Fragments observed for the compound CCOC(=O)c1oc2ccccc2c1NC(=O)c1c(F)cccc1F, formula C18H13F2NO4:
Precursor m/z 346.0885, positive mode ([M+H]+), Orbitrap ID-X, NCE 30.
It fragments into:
141.0143	42
186.0182	8
300.0469	100
